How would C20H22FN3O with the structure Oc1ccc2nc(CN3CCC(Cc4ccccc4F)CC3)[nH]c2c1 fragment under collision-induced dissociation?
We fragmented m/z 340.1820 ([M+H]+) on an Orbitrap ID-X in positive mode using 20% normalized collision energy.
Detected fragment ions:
194.134 999 C12H17FN+
206.134 727 C13H17FN+
147.055 505 C8H7N2O+
340.182 408 C20H23FN3O+
